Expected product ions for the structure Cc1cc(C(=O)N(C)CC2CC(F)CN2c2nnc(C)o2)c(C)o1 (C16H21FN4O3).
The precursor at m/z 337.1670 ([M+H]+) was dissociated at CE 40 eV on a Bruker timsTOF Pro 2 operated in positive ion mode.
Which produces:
81.034/55  110.061/61  123.045/999 [C7H7O2+]
136.076/21 [C8H10NO+]  159.093/22 [C7H12FN2O+]  179.082/48
